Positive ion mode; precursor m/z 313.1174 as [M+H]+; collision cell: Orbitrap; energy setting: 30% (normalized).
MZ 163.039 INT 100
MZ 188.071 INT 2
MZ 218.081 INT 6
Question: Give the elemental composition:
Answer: C17H16N2O4
Question: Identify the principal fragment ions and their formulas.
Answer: 218.081 C12H12NO3+; 163.039 C9H7O3+
Question: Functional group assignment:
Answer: amide; benzene ring; pyridine
Question: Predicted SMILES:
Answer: c1(C(=O)N2CC(Oc3ccncc3)C2)cccc2c1OCCO2
Question: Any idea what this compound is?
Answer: 4-{[1-(2,3-dihydro-1,4-benzodioxine-5-carbonyl)azetidin-3-yl]oxy}pyridine
